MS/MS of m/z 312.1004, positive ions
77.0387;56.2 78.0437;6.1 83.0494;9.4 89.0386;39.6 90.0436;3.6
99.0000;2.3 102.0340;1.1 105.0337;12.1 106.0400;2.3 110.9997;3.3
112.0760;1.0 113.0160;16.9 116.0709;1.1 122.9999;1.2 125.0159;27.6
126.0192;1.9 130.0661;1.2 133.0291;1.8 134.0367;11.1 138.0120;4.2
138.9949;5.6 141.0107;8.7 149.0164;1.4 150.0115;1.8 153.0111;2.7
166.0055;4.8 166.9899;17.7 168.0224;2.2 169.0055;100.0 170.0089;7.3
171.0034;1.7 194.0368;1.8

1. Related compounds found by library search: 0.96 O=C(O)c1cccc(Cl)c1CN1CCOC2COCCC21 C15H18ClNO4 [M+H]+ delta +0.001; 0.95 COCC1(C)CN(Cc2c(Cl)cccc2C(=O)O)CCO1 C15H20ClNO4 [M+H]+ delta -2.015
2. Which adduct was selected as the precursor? [M+H]+
3. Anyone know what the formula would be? C15H18ClNO4
4. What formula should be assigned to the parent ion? C15H19ClNO4+
5. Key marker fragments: 125.0159 = chlorobenzyl, 105.0337 = benzoyl, 77.0387 = phenyl
6. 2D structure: O=C(O)c1cccc(Cl)c1CN1CCOCC12CCOC2
7. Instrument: Bruker timsTOF Pro 2
8. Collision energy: 60 eV
9. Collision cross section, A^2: 163.2
